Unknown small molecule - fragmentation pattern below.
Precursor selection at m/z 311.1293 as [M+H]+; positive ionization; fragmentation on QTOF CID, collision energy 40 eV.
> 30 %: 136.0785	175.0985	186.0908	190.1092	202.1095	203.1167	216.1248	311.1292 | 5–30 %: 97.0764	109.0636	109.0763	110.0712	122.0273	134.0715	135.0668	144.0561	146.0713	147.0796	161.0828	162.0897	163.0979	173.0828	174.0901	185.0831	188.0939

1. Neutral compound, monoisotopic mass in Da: 310.1212
2. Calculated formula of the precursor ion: C12H19N6O2S+
3. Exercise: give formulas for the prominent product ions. 216.1248 C11H14N5+, 202.1095 C10H12N5+, 175.0985 C9H11N4+
4. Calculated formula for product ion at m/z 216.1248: C11H14N5+
5. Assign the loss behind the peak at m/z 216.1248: CH5NO2S
6. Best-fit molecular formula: C12H18N6O2S
7. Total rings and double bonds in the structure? 7
8. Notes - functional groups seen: aniline nitrogen; sulfonamide; pyrazole
9. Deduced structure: Cc1cc(C)n(-c2cncc(NCCNS(C)(=O)=O)n2)n1
10. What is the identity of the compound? N-(2-{[6-(3,5-dimethyl-1H-pyrazol-1-yl)pyrazin-2-yl]amino}ethyl)methanesulfonamide
